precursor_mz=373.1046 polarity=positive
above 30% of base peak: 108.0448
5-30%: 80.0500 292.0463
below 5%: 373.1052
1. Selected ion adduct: [M+H]+
2. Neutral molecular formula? C16H16ClF3N4O
3. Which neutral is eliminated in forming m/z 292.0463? C5H7N
4. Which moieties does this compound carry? amide, pyridine, piperazine, trifluoromethyl, aryl chloride
5. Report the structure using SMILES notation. Cn1cccc1C(=O)N1CCN(c2ncc(C(F)(F)F)cc2Cl)CC1
6. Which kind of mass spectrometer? Bruker timsTOF Pro 2
7. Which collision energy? 20/40/60 eV combined
8. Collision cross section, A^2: 179.4
